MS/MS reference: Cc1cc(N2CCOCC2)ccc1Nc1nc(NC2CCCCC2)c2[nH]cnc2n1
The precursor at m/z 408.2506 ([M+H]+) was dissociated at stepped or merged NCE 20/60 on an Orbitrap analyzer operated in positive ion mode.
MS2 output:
LARGE (30-100%): 176.107, 177.115, 326.172, 408.250. MEDIUM (5-30%): 55.054, 109.051, 119.073, 192.126, 202.110, 239.104, 309.146, 311.149.
